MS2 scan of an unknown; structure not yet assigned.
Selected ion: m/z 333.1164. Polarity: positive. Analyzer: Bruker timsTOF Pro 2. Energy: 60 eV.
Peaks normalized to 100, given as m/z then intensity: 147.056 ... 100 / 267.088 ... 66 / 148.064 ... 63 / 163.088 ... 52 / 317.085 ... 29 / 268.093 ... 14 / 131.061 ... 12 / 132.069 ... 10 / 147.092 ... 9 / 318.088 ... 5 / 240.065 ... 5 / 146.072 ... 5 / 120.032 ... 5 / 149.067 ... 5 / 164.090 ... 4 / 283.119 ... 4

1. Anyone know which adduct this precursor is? [M+H]+
2. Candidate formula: C16H14F2N4O2
3. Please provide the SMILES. CC(C)c1ccc(-c2noc(-c3ccnc(OC(F)F)c3)n2)cn1
